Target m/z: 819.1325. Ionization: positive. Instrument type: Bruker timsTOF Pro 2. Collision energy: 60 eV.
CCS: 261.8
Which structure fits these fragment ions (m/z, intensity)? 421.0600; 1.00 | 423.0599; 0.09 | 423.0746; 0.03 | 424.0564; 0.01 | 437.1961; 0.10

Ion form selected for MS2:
[2M+Na]+
So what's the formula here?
C18H14F4N2O2S
